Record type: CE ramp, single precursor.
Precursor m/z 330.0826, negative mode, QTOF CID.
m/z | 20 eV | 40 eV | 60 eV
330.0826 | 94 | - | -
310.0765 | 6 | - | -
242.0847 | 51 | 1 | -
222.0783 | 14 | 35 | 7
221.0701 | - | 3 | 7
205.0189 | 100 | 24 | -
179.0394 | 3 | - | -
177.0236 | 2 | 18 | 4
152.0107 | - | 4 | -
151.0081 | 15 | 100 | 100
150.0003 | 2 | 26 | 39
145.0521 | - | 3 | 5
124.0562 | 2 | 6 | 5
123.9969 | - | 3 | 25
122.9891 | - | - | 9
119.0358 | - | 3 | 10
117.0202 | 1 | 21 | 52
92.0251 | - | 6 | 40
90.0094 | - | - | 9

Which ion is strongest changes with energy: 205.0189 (C8H5N4OS-) at the low end, 151.0081 (C5H3N4S-) at the high end.
How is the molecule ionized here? [M-H]-. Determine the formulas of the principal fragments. 205.0189 C8H5N4OS-, 177.0236 C7H5N4S-, 151.0081 C5H3N4S-, 117.0202 C5HN4-. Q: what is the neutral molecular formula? C15H14FN5OS. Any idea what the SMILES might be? Cc1ccc(NC(=O)C(C)Sc2ncnc3[nH]cnc23)c(F)c1. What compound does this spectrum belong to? N-(2-fluoro-4-methylphenyl)-2-(9H-purin-6-ylsulfanyl)propanamide.
